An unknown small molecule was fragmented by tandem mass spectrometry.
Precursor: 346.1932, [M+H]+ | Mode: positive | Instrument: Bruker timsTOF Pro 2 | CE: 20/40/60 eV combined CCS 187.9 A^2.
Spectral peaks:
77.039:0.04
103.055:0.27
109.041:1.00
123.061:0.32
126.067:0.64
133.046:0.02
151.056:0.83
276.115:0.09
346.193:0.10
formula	C19H24FN3O2
groups	amide, benzene ring, pyrazole, aryl fluoride
smiles	CCC(CC)n1nc(C)cc1C(=O)NC1CCOc2ccc(F)cc21
